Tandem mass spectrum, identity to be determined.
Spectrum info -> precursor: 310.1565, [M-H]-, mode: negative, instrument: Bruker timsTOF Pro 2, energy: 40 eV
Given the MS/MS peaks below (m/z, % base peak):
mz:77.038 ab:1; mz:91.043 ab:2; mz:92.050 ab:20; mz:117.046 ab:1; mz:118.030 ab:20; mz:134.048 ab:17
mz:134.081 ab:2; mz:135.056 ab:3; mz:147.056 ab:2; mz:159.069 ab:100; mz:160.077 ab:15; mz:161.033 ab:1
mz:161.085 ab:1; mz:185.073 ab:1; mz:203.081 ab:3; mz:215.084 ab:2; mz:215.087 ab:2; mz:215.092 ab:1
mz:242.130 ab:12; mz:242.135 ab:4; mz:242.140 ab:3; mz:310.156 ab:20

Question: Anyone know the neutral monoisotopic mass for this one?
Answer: 311.1634
Question: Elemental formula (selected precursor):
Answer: C18H20N3O2-
Question: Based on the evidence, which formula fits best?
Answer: C18H21N3O2
Question: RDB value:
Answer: 10
Question: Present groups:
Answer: amide, benzene ring
Question: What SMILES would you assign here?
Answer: Cc1ccc(CNC(=O)c2ccc(NC(=O)C3CC3)cc2)n1C
